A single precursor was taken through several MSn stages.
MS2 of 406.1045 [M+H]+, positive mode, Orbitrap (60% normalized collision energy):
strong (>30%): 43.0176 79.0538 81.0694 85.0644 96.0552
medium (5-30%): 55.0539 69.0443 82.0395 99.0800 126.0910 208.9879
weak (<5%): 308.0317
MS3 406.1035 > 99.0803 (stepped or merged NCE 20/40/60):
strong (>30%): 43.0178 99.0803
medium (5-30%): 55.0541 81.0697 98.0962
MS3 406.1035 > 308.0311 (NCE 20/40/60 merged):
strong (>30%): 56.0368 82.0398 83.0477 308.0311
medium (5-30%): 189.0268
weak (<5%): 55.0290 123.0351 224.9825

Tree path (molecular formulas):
C16H19F3N3O4S+ -(C10H8F3N3O3S)-> C6H11O+
C16H19F3N3O4S+ -(C6H10O)-> C10H9F3N3O3S+
{"formula": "C16H18F3N3O4S", "smiles": "O=S(=O)(Nc1cnn(CC2CCCCO2)c1)c1ccc(OC(F)(F)F)cc1"}
